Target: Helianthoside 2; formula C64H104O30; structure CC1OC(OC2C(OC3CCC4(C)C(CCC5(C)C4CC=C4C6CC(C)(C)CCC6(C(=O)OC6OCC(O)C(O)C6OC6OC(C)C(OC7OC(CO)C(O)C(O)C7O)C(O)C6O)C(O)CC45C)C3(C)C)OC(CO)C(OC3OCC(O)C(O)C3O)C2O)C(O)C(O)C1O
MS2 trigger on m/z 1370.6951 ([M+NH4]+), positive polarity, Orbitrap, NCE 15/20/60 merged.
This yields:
strong (>30%): 85.0282 [C4H5O2+] 111.0438 [C6H7O2+] 129.0545 [C6H9O3+] 225.0756 243.0869 [C11H15O6+] 273.0975 [C12H17O7+] 279.1076 [C11H19O8+] 293.1232 [C12H21O8+] 309.1182 [C12H21O9+] 455.3513
